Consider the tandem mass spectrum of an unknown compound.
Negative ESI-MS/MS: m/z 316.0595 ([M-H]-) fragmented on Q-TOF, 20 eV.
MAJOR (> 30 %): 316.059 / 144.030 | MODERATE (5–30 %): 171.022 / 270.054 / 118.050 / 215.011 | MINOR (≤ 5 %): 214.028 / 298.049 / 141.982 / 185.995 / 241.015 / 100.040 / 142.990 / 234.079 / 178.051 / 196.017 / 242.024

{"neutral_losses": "CH2O2 (formic acid (or H2O + CO)) to 270.054", "formula": "C13H16ClNO6", "smiles": "CCOc1cc(C(=O)NCC(C)(O)C(=O)O)cc(Cl)c1O"}
